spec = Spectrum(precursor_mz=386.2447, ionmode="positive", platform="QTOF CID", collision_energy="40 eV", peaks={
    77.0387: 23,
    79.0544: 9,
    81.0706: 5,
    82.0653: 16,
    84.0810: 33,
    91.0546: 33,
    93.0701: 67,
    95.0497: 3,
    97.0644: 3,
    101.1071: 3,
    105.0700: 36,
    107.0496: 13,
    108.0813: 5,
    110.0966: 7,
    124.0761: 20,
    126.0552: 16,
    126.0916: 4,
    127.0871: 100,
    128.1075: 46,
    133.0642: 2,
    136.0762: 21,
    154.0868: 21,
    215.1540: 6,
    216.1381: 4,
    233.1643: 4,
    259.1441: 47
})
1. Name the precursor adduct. [M+H]+
2. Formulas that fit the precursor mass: C19H38ClF2NS (-1.9 ppm), C22H31N3O3 (+2.3 ppm), C17H37F2N3S2 (-5.9 ppm), C18H27N9O (+9.3 ppm); 44 CHNOPSFCl formulas within 10 ppm
3. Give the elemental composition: C22H31N3O3
4. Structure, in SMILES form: O=C(CCc1ccccc1)N1CCC(NC(=O)N2CCC3(CCO3)CC2)CC1
